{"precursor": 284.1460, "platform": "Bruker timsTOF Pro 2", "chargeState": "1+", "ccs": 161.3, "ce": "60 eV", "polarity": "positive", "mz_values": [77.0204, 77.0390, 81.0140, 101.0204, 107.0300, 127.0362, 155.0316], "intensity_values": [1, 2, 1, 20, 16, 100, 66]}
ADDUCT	[M+H]+
PRECURSOR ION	C15H20F2NO2+
FRAGMENTS	155.0316 C8H5F2O+; 127.0362 C7H5F2+
FORMULA	C15H19F2NO2
GROUPS	amide, alcohol, benzene ring, pyrrolidine, aryl fluoride
SMILES	Cc1cc(F)c(C(=O)N2CCCC2CC(C)O)cc1F
NAME	1-[1-(2,5-difluoro-4-methylbenzoyl)pyrrolidin-2-yl]propan-2-ol
